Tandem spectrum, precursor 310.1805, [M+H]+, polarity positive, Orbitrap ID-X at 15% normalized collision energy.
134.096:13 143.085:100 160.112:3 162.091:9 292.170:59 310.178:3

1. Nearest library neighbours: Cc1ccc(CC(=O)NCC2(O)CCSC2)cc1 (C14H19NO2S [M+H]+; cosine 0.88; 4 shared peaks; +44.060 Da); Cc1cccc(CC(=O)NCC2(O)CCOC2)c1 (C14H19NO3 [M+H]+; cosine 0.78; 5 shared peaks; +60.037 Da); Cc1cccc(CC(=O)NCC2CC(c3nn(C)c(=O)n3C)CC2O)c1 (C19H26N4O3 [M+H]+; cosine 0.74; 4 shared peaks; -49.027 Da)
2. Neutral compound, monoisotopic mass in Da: 309.1729
3. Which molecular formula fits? C20H23NO2
4. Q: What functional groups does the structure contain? amide, alcohol, benzene ring
5. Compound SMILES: Cc1cccc(CC(=O)NCC2(O)CCc3ccccc3C2)c1
